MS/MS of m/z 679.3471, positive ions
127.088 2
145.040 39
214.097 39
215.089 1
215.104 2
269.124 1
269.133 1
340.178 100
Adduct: [2M+H]+
Formula: C18H21N5O2
Precursor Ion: C36H43N10O4+
Name: 4-[2-(5-methoxy-1,3-dimethyl-1H-pyrazol-4-yl)pyrrolidine-1-carbonyl]-1H-indazole
Smiles: n1(C)nc(C)c(C2CCCN2C(=O)c2cccc3[nH]ncc23)c1OC
Instrument: Bruker timsTOF Pro 2
Collision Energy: 40 eV
Ccs: 252.7
